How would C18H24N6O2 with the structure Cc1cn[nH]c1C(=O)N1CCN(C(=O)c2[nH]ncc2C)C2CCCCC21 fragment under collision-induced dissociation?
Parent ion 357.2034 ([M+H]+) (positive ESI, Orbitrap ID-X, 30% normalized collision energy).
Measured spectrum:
98.096 3 C6H12N+
109.040 4 C5H5N2O+
126.066 7 C5H8N3O+
127.050 7
151.098 4 C7H11N4+
152.082 100 C7H10N3O+
172.087 7 C10H10N3+
206.129 18 C11H16N3O+
231.161 6 C13H19N4+
232.145 13 C13H18N3O+
249.171 47 C13H21N4O+
